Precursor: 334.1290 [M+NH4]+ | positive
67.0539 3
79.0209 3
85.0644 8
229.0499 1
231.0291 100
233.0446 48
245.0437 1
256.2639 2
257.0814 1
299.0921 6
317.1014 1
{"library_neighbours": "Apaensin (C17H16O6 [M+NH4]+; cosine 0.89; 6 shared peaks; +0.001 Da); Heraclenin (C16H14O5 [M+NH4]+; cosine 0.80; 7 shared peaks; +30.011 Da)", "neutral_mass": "316.0947", "formula": "C17H16O6", "fragments": "299.0921 C17H15O5+; 233.0446 C12H9O5+; 231.0291 C12H7O5+; 85.0644 C5H9O+; 67.0539 C5H7+", "class": "Phenylpropanoids and polyketides > Coumarins and derivatives > Furanocoumarins", "np_class": "Shikimates and Phenylpropanoids > Coumarins", "groups": "methoxy; benzene ring; furan; epoxide", "name": "Byakangelicol", "smiles": "COc1c2ccoc2c(OCC2OC2(C)C)c2oc(=O)ccc12", "main_genus": "Angelica", "instrument": "Orbitrap ID-X", "collision_energy": "20% (normalized)"}
